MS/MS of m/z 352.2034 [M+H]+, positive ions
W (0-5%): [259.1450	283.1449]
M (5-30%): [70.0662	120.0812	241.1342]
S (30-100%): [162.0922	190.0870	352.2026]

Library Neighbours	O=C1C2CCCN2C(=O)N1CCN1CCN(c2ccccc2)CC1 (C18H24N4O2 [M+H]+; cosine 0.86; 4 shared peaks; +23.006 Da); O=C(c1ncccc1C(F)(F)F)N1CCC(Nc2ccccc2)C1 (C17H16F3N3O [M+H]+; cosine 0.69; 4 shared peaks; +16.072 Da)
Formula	C21H25N3O2
Fragments	241.1342 C15H17N2O+, 190.0870 C11H12NO2+, 162.0922 C10H12NO+, 120.0812 C8H10N+, 70.0662 C4H8N+
Diagnostic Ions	120.0812 = phenylalanine immonium, 70.0662 = pyrrolinium (proline/pyrrolidine immonium)
Smiles	O=C(CC1CCCN1)NC(Cc1ccccc1)C(=O)Nc1ccccc1
Instrument	Bruker timsTOF Pro 2
Collision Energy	20 eV
Ccs	187.6
